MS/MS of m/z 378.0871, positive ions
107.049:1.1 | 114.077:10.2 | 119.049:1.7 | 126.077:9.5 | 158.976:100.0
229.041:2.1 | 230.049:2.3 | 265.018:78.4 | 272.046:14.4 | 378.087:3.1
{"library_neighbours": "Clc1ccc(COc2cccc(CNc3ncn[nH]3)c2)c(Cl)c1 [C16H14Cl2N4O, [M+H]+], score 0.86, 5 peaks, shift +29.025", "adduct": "[M+H]+", "candidate_formulas": "C21H13F2N3S (0.0 ppm), C14H13FN7O3P (-0.9 ppm), C14H17ClFN3O6 (+2.2 ppm), C17H17Cl2N5O (-3.2 ppm), C20H12FN3O4 (-3.6 ppm); 72 CHNOPSFCl formulas within 5 ppm", "formula": "C17H17Cl2N5O", "precursor_ion": "C17H18Cl2N5O+", "fragments": "265.018 C14H11Cl2O+; 158.976 C7H5Cl2+; 126.077 C4H8N5+; 114.077 C3H8N5+", "smiles": "CCn1nnc(NCc2ccccc2OCc2ccc(Cl)cc2Cl)n1", "name": "N-{2-[(2,4-dichlorobenzyl)oxy]benzyl}-2-ethyl-2H-tetrazol-5-amine", "instrument": "Orbitrap ID-X", "collision_energy": "NCE 20"}
